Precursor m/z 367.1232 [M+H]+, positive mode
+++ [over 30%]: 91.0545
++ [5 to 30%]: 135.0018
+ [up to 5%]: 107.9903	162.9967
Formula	C19H18N4O2S
Rdbe	13
Groups	amide, lactam, benzene ring, pyridine, thiazole
Smiles	CN(C(=O)c1nc2cccnc2s1)C1CCN(Cc2ccccc2)C1=O
Instrument	Bruker timsTOF Pro 2
Collision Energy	60 eV
Ccs	185.2
